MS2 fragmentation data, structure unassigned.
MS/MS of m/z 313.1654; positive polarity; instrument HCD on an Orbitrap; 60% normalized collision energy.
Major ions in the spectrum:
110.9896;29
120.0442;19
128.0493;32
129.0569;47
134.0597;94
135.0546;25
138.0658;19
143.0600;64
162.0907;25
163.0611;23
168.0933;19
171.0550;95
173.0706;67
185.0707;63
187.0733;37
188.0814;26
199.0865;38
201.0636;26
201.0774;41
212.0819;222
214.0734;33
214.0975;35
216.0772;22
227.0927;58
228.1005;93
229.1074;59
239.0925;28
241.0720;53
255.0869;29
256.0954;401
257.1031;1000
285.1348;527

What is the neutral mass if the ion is [M+H]+? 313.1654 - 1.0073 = 312.1581 Da.
17 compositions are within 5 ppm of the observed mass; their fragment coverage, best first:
C17H20N4O2 -1.6 ppm, 98%
C9H24N6O4S +0.5 ppm, 87%
C9H22ClFN8O -2.5 ppm, 82%
C12H21ClN8 +1.1 ppm, 74%
C8H22FN8O2P -2.0 ppm, 73%
C17H20N4O2 (-1.6 ppm, RDBE 10) gives the best fit to the product ions.
Working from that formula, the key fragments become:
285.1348 C15H17N4O2+, loss of ethylene (C2H4)
257.1031 C13H13N4O2+, loss of C4H8
256.0954 C13H12N4O2+, loss of C4H9
229.1074 C12H13N4O+, loss of C5H8O
227.0927 C12H11N4O+, loss of C5H10O
Proposed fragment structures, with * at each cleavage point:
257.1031 *Oc1ccc(-n2nc3c(O*)nnc(C)c3c2C)cc1
256.0954 *Oc1ccc(-n2nc3c(O*)nnc(C)c3c2C)cc1
Hence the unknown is CCOc1ccc(-n2nc3c(OCC)nnc(C)c3c2C)cc1, corresponding to C17H20N4O2.
